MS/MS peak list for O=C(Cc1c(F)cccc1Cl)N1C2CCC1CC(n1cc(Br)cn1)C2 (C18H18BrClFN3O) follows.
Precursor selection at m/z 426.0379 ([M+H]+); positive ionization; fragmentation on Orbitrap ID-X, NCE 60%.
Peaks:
> 30 %: 110.0960 [C7H12N+]
5–30 %: 143.0054 [C7H5ClF+] 93.0695 [C7H9+] 68.0491 [C4H6N+] 67.0538 [C5H7+]
≤ 5 %: 91.0538 [C7H7+] 82.0647 [C5H8N+] 55.0539 [C4H7+]
